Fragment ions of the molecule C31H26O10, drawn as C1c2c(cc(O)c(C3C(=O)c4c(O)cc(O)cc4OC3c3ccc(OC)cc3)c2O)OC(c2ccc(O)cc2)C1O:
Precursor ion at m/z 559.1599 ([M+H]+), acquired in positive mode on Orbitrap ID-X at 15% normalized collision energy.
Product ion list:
STRONG, > 30 %: m/z 153.0184 [C7H5O4+],423.1080 [C23H19O8+],435.1082 [C24H19O8+]
MEDIUM, 5–30 %: m/z 245.0811 [C14H13O4+],271.0972 [C16H15O4+],297.0766 [C17H13O5+],407.1497 [C24H23O6+],433.1287 [C25H21O7+],559.1600 [C31H27O10+]
WEAK, ≤ 5 %: m/z 107.0493 [C7H7O+],327.0501 [C17H11O7+],541.1495 [C31H25O9+]
